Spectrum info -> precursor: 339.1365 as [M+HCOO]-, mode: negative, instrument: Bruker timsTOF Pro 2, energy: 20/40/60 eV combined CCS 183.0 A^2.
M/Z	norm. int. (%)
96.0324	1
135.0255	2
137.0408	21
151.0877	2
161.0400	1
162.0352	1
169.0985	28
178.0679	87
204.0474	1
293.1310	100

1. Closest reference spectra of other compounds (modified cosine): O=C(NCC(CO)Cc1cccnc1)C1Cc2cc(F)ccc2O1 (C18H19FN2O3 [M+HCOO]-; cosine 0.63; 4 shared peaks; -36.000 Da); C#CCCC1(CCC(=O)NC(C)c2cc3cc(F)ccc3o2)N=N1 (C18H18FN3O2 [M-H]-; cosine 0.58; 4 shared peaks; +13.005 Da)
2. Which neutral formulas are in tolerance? C15H19FN2O3 (+1.1 ppm), C8H19FN8OS (-1.2 ppm), C10H23ClN6S (-3.6 ppm), C10H20ClFN6O (+4.0 ppm); 25 CHNOPSFCl formulas within 10 ppm
3. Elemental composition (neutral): C15H19FN2O3
4. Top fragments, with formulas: 293.1310 C15H18FN2O3-; 178.0679 C10H9FNO-; 137.0408 C8H6FO-
5. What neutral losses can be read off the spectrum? CH2O2 (formic acid from the adduct) to 293.1310
6. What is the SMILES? N(C(=O)NC(C)c1cc2cccc(F)c2o1)C(CC)CO
7. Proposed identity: 1-[1-(7-fluoro-1-benzofuran-2-yl)ethyl]-3-[(2R)-1-hydroxybutan-2-yl]urea
